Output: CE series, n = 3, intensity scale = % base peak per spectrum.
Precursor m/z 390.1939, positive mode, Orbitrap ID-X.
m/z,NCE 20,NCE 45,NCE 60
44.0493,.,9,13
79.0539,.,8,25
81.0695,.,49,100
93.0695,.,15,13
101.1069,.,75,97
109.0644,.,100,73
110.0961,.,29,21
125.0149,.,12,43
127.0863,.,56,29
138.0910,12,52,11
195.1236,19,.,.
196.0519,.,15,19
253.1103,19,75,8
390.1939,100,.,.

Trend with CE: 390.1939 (C21H29ClN3O2+) dominant early, 81.0695 (C6H9+) dominant late.
Give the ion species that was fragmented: [M+H]+
Fragment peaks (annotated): 253.1103 C13H18ClN2O+, 196.0519 C10H11ClNO+, 138.0910 C8H12NO+, 127.0863 C6H11N2O+, 125.0149 C7H6Cl+, 110.0961 C7H12N+, 109.0644 C7H9O+, 101.1069 C5H13N2+
What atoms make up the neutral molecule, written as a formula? C21H28ClN3O2
Q: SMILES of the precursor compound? c1ccc(CC(=O)N2CCN(C(=O)C3CC34CCNCC4)CC2C)cc1Cl
